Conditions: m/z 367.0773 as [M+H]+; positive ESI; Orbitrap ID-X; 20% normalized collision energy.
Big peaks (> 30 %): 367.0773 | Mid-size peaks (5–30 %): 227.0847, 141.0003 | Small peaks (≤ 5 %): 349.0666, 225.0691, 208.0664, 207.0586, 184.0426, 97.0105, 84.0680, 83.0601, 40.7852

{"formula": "C16H18N2O4S2", "smiles": "O=C(O)c1sccc1CN1CCN(S(=O)(=O)c2ccccc2)CC1"}
